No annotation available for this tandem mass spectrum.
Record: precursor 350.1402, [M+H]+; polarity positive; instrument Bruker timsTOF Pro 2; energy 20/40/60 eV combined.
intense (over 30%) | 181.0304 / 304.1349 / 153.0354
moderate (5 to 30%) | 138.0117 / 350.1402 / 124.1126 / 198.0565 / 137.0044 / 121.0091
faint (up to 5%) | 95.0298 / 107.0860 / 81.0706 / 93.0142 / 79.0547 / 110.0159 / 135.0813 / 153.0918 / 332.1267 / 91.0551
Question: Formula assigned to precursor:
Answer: C18H21FNO5+
Question: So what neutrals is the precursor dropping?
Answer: CH2O2 (formic acid (or H2O + CO)) to 304.1349
Question: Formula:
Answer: C18H20FNO5
Question: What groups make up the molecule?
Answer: carboxylic acid; ester; amide; methoxy; benzene ring; pyrrolidine; aryl fluoride
Question: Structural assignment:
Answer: COC(=O)c1cc(F)cc(C(=O)N2C(C(=O)O)CC3CCCCC32)c1
